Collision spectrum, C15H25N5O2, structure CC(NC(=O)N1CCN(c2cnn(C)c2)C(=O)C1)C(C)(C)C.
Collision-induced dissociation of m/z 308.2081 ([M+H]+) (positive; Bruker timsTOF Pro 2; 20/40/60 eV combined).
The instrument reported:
| m/z | rel. int. | ion |
|---|---|---|
| 83.0602 | 8 | C4H7N2+ |
| 95.0605 | 8 | C5H7N2+ |
| 96.0559 | 2 | C4H6N3+ |
| 110.0715 | 16 | C5H8N3+ |
| 122.0717 | 3 | C6H8N3+ |
| 124.0867 | 16 | C6H10N3+ |
| 126.0669 | 2 | C5H8N3O+ |
| 136.0874 | 4 | C7H10N3+ |
| 152.0825 | 3 | C7H10N3O+ |
| 153.1136 | 10 | C7H13N4+ |
| 179.0931 | 14 | C8H11N4O+ |
| 181.1088 | 21 | C8H13N4O+ |
| 224.1142 | 7 | C9H14N5O2+ |
| 308.2085 | 100 | C15H26N5O2+ |
